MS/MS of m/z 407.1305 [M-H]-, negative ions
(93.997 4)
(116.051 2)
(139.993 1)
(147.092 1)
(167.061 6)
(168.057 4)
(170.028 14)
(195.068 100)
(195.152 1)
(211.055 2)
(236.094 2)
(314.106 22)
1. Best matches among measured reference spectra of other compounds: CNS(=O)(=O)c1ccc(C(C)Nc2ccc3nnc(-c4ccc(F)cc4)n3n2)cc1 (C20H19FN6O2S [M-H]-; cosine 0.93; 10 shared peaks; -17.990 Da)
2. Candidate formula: C20H20N6O2S
3. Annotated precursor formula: C20H19N6O2S-
4. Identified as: N-methyl-4-[1-({3-phenyl-[1,2,4]triazolo[4,3-b]pyridazin-6-yl}amino)ethyl]benzene-1-sulfonamide
5. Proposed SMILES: c12ccc(NC(C)c3ccc(S(=O)(=O)NC)cc3)nn1c(-c1ccccc1)nn2
6. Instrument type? Bruker timsTOF Pro 2
7. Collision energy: 40 eV
8. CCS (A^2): 188.1
